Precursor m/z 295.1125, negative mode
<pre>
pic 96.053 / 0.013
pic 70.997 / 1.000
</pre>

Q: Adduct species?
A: [M-H]-
Q: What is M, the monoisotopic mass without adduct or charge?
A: 296.1195
Q: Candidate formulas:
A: C14H17F5O (-0.6 ppm), C14H20N2O3S (+1.1 ppm), C22H16O (-1.1 ppm), C12H22FO5P (+3.0 ppm), C6H16F4N6O3 (-7.5 ppm); 34 CHNOPSFCl formulas within 10 ppm
Q: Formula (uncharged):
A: C14H20N2O3S
Q: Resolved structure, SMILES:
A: c1(C(=O)N2CCCCC2CCC(=O)O)sc(C)nc1C
Q: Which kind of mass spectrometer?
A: Bruker timsTOF Pro 2
Q: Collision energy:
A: 60 eV
Q: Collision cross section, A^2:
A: 172.6
